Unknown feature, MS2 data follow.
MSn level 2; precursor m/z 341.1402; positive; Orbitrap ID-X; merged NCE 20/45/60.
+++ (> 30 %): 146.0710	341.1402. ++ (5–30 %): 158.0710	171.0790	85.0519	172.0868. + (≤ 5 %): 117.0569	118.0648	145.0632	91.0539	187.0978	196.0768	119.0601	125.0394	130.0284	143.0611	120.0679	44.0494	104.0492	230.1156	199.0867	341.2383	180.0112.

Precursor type [M+H]+; M(neutral) = 341.1402 - 1.0073 = 340.1329 Da.
31 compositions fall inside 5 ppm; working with C18H17FN4O2 (-1.9 ppm; RDBE 12).
Given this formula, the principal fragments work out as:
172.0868 C10H10N3+, loss of C8H8FNO2
171.0790 C10H9N3+, loss of C8H9FNO2
158.0710 C9H8N3+, loss of C9H10FNO2
146.0710 C8H8N3+, loss of C10H10FNO2
145.0632 C8H7N3+, loss of C10H11FNO2
118.0648 C8H8N+, loss of C10H10FN3O2
91.0539 C7H7+, loss of C11H11FN4O2
Candidate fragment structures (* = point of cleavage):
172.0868 *CCn1cc(-c2ccncc2)cn1
171.0790 *CCn1cc(-c2ccncc2)cn1
158.0710 *Cn1cc(-c2ccncc2)cn1
146.0710 *n1cc(-c2ccncc2)cn1
Identified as 2-(4-fluorophenoxy)-N-{2-[4-(pyridin-4-yl)-1H-pyrazol-1-yl]ethyl}acetamide (C18H17FN4O2); SMILES: O=C(COc1ccc(F)cc1)NCCn1cc(-c2ccncc2)cn1
